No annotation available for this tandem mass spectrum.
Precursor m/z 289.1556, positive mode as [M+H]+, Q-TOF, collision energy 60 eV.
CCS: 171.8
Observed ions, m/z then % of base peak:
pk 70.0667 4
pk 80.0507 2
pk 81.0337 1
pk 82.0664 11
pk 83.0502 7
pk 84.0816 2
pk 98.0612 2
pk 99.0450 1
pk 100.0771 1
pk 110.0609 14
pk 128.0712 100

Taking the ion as [M+H]+, the neutral mass is 289.1556 - 1.0073 = 288.1483 Da.
Searched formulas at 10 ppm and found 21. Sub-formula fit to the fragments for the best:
C13H21FN2O4 -0.7 ppm, 100%
C16H20N2O3 +3.2 ppm, 100%
C10H21N6O2P +6.8 ppm, 100%
Fragment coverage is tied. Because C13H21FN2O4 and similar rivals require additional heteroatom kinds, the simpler C16H20N2O3 is chosen (+3.2 ppm; RDBE 8).
Proposed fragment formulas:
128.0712 C6H10NO2+, loss of C10H11NO
110.0609 C6H8NO+, loss of C10H13NO2
83.0502 C5H7O+, loss of C11H14N2O2
82.0664 C5H8N+, loss of C11H13NO3
70.0667 C4H8N+, loss of C12H13NO3; pyrrolinium (proline/pyrrolidine immonium)
Portions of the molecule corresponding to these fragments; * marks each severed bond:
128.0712 *CN1CCC(C(=O)O)C1
82.0664 *CN1CCC(*)C1
70.0667 *C1CCN(*)C1
Annotation: CC1Cc2ccccc2N1C(=O)CN1CCC(C(=O)O)C1, C16H20N2O3
Because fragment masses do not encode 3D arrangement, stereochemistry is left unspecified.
